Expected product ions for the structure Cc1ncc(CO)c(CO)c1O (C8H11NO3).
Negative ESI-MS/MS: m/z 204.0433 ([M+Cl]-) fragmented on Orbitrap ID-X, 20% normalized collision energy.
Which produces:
strong (>30%): 168.0665 [C8H10NO3-]
medium (5-30%): 150.0560 [C8H8NO2-] 166.0509
